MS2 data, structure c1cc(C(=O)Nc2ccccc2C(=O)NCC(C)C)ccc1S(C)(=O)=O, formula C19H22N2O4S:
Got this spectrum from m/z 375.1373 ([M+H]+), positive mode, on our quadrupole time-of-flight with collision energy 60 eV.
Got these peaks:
65.0387 (3), 90.0335 (5, C6H4N+), 92.0256 (5), 93.0335 (19), 104.0260 (14, C7H4O+), 120.0211 (4), 121.0286 (100), 146.0237 (21, C8H4NO2+), 155.0157 (3, C7H7O2S+), 179.0732 (5), 183.0116 (43, C8H7O3S+), 223.0633 (18, C14H9NO2+)
Ion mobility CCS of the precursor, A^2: 198.4
